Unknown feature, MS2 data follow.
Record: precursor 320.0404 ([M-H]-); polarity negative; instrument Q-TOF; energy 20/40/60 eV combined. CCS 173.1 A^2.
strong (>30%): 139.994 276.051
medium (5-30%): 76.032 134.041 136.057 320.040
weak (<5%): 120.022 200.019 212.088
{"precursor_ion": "C15H11FNO4S-", "fragments": "276.051 C14H11FNO2S-; 139.994 C6H4O2S-; 76.032 C6H4-", "neutral_losses": "CO2 (carbon dioxide) to 276.051", "formula": "C15H12FNO4S", "smiles": "O=C(O)c1ccc(S(=O)(=O)N2CCc3ccc(F)cc32)cc1"}
